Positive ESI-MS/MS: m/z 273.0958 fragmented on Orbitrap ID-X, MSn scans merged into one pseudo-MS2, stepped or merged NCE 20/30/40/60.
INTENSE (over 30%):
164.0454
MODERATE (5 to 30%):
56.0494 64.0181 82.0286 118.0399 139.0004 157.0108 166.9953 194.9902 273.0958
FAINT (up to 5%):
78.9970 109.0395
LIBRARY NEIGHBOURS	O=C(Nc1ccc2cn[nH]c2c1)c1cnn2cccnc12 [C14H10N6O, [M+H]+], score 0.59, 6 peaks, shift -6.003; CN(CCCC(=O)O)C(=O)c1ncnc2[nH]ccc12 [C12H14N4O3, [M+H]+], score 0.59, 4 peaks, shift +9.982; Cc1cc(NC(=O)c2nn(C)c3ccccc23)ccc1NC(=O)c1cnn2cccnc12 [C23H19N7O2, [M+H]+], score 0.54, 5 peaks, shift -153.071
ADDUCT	[M+H]+
NEUTRAL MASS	272.0885
FORMULA	C11H11F3N4O
FRAGMENTS	82.0286 C4H4NO+; 64.0181 C4H2N+; 56.0494 C3H6N+
SMILES	c1ccnc2nc(C(=O)N(CC)CC(F)(F)F)cn12
